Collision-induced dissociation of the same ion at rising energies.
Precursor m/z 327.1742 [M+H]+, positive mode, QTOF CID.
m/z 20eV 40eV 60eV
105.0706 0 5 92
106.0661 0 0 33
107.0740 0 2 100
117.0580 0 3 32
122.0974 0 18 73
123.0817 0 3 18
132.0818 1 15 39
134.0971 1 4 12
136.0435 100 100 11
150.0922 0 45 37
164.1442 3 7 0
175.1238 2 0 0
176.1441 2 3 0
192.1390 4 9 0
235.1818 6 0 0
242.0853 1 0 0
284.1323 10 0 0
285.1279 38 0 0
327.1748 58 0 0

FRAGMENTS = 285.1279 C13H21N2O3S+, 150.0922 C9H12NO+, 136.0435 C4H10NO2S+, 134.0971 C9H12N+, 132.0818 C9H10N+, 122.0974 C8H12N+, 117.0580 C8H7N+, 105.0706 C8H9+
FORMULA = C16H26N2O3S
SMILES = CCS(=O)(=O)N(C)CC(=O)N(c1cc(C)ccc1C)C(C)C
